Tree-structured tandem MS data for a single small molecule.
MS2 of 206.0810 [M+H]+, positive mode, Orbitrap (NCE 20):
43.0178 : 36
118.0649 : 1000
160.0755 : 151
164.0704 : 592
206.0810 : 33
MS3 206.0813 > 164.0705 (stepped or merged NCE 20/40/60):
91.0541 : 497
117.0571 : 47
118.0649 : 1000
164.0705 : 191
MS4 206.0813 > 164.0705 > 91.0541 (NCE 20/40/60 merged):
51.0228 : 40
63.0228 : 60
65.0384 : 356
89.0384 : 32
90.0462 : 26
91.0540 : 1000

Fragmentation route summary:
C11H12NO3+ -(C2H2O)-> C9H10NO2+ -(C2H3NO2)-> C7H7+
- Write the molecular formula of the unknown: C11H11NO3
- Molecular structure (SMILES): CC(=O)N1c2ccccc2CC1C(=O)O
